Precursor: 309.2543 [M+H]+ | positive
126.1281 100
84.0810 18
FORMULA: C18H32N2O2
FRAGMENTS: 126.1281 C8H16N+; 84.0810 C5H10N+
DIAGNOSTIC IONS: 84.0810 = tetrahydropyridinium (piperidine type)
RDBE: 4
SMILES: CC(C)N1CCCCC1C(=O)N1CCC2(CCOCC2)CC1
INSTRUMENT: Bruker timsTOF Pro 2
COLLISION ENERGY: 40 eV
CCS: 179.4
